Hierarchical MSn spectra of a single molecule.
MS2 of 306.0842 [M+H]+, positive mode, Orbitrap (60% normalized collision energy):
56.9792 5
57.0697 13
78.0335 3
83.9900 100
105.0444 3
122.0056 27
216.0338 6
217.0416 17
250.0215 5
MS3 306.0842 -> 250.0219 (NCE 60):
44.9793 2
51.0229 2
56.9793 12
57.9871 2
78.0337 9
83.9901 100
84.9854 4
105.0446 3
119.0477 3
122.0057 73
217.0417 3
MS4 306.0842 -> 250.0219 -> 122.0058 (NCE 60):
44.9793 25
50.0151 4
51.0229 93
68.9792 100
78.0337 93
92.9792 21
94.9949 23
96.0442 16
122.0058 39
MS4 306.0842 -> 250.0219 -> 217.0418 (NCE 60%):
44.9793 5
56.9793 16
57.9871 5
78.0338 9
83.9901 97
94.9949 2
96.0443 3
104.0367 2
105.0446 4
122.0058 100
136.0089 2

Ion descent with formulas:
C13H16N5S2+ -(C4H8)-> C9H8N5S2+ -(HS)-> C9H7N5S+
formula: C13H15N5S2
smiles: CC(C)(C)SCc1nnc2sc(-c3cccnc3)nn12
